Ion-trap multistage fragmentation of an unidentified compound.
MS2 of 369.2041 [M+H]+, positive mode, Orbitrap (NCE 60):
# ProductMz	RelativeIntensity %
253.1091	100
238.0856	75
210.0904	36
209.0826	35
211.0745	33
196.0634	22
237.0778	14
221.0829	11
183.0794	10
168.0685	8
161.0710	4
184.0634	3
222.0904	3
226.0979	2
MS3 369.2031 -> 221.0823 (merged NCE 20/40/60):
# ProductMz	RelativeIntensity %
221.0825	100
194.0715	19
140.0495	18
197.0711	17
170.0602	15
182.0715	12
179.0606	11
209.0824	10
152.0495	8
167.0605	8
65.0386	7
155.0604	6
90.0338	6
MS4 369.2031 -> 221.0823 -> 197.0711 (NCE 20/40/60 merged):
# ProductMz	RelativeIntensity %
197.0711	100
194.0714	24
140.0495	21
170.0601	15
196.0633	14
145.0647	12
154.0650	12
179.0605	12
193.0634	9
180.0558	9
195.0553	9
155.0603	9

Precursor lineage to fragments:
C19H25N6O2+ -(C6H16N2O2)-> C13H9N4+
- Candidate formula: C19H24N6O2
- Chemotaxonomic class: Organoheterocyclic compounds > Pyrrolotriazines > Pyrrolo2,1-f1,2,4triazines
- Proposed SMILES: COc1cccc(Nc2ncnn3ccc(CN4CCC(N)C(O)C4)c23)c1
